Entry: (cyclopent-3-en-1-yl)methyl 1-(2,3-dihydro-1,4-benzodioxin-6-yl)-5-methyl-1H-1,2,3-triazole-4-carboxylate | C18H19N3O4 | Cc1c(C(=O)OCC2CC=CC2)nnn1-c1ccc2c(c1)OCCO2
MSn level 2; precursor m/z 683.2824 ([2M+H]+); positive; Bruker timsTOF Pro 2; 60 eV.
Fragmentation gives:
188.070[100] / 244.073[87] = C12H10N3O3+ / 216.067[65] / 262.086[47] / 188.035[40]
CCS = 265.3
